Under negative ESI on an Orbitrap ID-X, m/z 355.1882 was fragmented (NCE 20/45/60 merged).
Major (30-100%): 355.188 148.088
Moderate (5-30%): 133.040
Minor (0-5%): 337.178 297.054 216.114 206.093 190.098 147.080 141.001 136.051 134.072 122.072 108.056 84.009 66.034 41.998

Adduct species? [M-H]-. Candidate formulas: C23H26F2O (+0.9 ppm), C18H24N6O2 (-1.7 ppm), C13H24F4N6O (+2.0 ppm), C15H25FN6O3 (-4.9 ppm); 27 CHNOPSFCl formulas within 5 ppm. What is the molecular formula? C18H24N6O2. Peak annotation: 206.093 C10H12N3O2-; 148.088 C8H10N3-; 136.051 C6H6N3O-; 133.040 C7H5N2O-; 41.998 CNO-. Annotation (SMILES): c1cnc(N(C)C)c(C(=O)NCC2CCC(c3nc(C4CC4)n[nH]3)O2)c1.
